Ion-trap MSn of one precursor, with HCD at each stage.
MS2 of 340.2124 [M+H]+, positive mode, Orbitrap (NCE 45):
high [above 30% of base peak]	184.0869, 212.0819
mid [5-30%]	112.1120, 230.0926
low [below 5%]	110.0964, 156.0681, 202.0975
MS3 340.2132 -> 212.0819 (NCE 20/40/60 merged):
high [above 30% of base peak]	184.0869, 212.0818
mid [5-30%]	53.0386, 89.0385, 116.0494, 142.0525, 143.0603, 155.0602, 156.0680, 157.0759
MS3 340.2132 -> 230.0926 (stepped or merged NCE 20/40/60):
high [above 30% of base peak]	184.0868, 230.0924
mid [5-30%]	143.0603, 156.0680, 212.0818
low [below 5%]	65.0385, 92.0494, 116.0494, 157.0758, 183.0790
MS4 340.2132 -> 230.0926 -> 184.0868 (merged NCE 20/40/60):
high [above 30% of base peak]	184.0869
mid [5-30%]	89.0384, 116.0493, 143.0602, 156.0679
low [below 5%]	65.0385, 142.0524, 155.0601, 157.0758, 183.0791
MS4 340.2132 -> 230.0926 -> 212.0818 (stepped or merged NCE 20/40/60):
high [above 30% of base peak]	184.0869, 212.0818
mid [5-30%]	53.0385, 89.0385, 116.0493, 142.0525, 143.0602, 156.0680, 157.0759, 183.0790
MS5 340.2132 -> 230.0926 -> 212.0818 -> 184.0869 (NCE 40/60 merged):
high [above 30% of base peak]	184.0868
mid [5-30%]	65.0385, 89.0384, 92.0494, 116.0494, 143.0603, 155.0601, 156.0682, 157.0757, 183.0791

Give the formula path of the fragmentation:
C19H26N5O+ -(C7H16N2)-> C12H10N3O+
{"formula": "C19H25N5O", "smiles": "Cc1ccc(Nc2cccc(C(=O)NCC3(C)CCNCC3)c2)nn1"}
